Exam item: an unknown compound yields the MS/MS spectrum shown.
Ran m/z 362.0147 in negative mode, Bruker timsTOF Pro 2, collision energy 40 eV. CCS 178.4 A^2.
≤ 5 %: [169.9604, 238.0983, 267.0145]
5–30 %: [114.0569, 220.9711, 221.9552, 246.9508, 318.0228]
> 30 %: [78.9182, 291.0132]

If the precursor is [M-H]-, then M = 362.0147 + 1.0073 = 363.0220 Da.
Allowing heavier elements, C15H14BrN3O3 fits at +0.3 ppm (RDBE 10).
Assigned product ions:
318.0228 C14H13BrN3O-, loss of carbon dioxide (CO2)
291.0132 C13H12BrN2O-, loss of C2HNO2
220.9711 C9H6BrN2-, loss of C6H7NO3
114.0569 C5H8NO2-, loss of C10H5BrN2O
78.9182 Br-, loss of C15H13N3O3; bromide
Fragment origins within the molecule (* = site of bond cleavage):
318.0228 *C1CCCN1C(=O)c1cnn(-c2cccc(Br)c2)c1
220.9711 *c1cnn(-c2cccc(Br)c2)c1
114.0569 *N1CCCC1C(=O)O
Hence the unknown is O=C(O)C1CCCN1C(=O)c1cnn(-c2cccc(Br)c2)c1, corresponding to C15H14BrN3O3.
A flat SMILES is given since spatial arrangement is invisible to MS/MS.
